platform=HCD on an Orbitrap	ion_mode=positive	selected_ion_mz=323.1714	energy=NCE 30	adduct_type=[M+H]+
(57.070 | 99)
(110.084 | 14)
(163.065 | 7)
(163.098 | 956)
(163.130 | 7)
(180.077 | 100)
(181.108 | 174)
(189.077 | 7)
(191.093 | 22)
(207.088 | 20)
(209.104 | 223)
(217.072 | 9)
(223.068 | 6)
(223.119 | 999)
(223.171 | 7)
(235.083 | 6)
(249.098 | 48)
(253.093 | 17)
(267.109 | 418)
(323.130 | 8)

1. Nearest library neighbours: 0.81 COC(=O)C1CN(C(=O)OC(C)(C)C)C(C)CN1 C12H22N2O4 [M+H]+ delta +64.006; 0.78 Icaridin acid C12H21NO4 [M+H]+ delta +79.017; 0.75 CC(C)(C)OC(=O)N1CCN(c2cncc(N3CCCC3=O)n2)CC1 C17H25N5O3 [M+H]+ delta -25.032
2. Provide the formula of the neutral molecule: C15H22N4O4
3. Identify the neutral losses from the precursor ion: C4H8 (butene) to 267.109; C5H8O2 (a Boc group, as isobutene + CO2) to 223.119
4. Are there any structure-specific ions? 57.070 = butyl cation
5. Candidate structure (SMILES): COC(=O)c1cncc(N2CCN(C(=O)OC(C)(C)C)CC2)n1
